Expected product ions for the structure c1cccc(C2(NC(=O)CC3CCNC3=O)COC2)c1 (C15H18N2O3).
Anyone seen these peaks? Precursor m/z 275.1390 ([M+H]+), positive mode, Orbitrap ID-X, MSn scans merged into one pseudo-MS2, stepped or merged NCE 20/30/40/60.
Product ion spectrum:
55.0542 (236) <C4H7+>
79.0541 (124) <C6H7+>
80.0494 (130) <C5H6N+>
84.0443 (386) <C4H6NO+>
85.0521 (191) <C4H7NO+>
91.0540 (114) <C7H7+>
95.0490 (170) <C6H7O+>
97.0759 (290) <C5H9N2+>
98.0599 (120) <C5H8NO+>
105.0698 (242) <C8H9+>
117.0572 (123) <C8H7N+>
125.0708 (999) <C6H9N2O+>
126.0548 (179) <C6H8NO2+>
132.0807 (252) <C9H10N+>
133.0647 (570) <C9H9O+>
275.1398 (168) <C15H19N2O3+>
